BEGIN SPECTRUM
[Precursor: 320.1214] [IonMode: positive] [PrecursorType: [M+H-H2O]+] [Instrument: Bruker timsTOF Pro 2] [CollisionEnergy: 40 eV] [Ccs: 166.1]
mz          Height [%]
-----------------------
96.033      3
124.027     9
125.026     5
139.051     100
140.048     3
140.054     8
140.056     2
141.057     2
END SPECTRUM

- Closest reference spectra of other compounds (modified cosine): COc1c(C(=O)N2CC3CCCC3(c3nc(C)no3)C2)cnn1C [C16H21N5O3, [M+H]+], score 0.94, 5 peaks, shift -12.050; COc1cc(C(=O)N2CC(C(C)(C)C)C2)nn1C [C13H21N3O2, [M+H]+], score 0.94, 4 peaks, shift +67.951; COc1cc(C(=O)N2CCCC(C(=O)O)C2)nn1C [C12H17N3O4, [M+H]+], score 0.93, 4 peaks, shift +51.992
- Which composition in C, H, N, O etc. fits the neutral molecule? C16H17F2N3O3
- What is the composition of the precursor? C16H16F2N3O2+
- Assign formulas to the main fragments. 139.051 C6H7N2O2+, 124.027 C5H4N2O2+
- Structural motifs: amide, alcohol, methoxy, benzene ring, pyrrolidine, pyrazole, aryl fluoride
- SMILES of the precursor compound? COc1cc(C(=O)N2CC(O)CC2c2ccc(F)c(F)c2)nn1C
